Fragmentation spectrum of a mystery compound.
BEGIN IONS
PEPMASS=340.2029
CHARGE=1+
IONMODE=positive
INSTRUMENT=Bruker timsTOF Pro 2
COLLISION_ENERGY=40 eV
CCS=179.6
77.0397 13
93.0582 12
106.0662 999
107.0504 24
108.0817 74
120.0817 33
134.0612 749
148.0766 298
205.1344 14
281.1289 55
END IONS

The [M+H]+ assignment implies a neutral mass of 340.2029 - 1.0073 = 339.1956 Da.
Formula: C20H25N3O2, +2.8 ppm, RDBE 10 (one of 29 candidates at 10 ppm).
Annotated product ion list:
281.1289 C17H17N2O2+, loss of C3H9N
148.0766 C9H10NO+, loss of C11H16N2O
134.0612 C8H8NO+, loss of C12H18N2O
120.0817 C8H10N+, loss of C12H16N2O2
108.0817 C7H10N+, loss of C13H16N2O2
106.0662 C7H8N+, loss of C13H18N2O2
Observed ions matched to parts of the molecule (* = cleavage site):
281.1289 *C(=O)c1ccc(NCc2ccc(NC(C)=O)cc2)cc1C
148.0766 *Cc1ccc(NC(C)=O)cc1
134.0612 *c1ccc(NC(C)=O)cc1
120.0817 *CNc1ccc(*)c(C)c1
Identified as 4-{[(4-acetamidophenyl)methyl]amino}-2-methyl-N-(propan-2-yl)benzamide (C20H25N3O2); SMILES: CC(=O)Nc1ccc(CNc2ccc(C(=O)NC(C)C)c(C)c2)cc1
